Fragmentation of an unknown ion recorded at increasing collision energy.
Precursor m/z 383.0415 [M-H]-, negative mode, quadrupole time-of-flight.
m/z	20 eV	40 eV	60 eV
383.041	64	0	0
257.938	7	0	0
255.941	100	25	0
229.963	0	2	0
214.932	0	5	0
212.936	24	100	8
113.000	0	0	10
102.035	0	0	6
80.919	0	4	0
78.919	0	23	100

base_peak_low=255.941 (C9H4BrFNO2-); base_peak_high=78.919 (Br-)
Question: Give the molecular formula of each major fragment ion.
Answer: 255.941 C9H4BrFNO2-, 212.936 C8H3BrFO-, 78.919 Br-
Question: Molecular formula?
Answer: C16H18BrFN2O3
Question: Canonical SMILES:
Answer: O=C(NC1COc2cc(F)c(Br)cc21)N1CCOCC2(CC2)C1
Question: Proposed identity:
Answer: N-(5-bromo-6-fluoro-2,3-dihydro-1-benzofuran-3-yl)-5-oxa-8-azaspiro[2.6]nonane-8-carboxamide
